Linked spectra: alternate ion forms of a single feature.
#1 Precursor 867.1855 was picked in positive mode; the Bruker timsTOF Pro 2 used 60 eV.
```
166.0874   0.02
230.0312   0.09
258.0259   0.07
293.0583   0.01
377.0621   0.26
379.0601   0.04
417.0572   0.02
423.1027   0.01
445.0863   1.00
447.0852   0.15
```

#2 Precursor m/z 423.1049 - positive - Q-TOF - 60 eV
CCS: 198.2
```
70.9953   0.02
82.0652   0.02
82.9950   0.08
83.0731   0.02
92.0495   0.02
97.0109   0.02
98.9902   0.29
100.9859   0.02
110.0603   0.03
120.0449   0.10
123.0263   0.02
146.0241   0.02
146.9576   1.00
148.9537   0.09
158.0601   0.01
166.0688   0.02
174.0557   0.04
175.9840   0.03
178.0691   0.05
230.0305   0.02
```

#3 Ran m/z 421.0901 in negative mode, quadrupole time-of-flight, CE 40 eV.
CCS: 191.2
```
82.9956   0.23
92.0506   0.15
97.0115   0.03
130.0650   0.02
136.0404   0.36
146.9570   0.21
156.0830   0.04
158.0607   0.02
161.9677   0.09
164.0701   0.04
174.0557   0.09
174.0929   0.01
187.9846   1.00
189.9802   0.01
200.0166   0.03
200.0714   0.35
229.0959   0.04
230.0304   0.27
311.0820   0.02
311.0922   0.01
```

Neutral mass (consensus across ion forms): 422.0981 from 867.1855 as [2M+Na]+; 422.0976 from 423.1049 as [M+H]+; 422.0974 from 421.0901 as [M-H]-
Q: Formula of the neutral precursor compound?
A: C19H22N2O5S2
Q: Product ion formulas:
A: from the [M-H]- precursor, 230.0304 C9H12NO2S2-; 200.0714 C12H10NO2-; 187.9846 C6H6NO2S2-; 136.0404 C7H6NO2-; 82.9956 C4H3S-
Q: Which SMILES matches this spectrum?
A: C1(C(=O)Nc2ccccc2C(=O)OCC)CCCN(S(=O)(=O)c2cccs2)C1
